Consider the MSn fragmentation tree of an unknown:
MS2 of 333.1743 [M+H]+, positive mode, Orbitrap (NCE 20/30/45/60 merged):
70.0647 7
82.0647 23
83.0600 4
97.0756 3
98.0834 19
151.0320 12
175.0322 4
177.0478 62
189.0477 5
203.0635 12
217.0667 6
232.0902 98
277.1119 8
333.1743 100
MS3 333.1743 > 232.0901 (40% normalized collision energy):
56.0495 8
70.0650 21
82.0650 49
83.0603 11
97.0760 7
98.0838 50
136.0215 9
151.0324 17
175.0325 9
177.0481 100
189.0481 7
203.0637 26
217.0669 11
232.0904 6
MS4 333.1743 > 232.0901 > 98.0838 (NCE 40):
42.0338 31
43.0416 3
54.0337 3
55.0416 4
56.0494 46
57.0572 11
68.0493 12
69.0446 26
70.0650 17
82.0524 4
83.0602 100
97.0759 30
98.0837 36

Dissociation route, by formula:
C17H25N4OS+ -(C5H11NO)-> C12H14N3S+ -(C7H4NS)-> C5H10N2+
What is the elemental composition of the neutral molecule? C17H24N4OS
Which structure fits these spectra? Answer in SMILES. CC(C)(C)NC(=O)CN1CCN(c2nsc3ccccc23)CC1
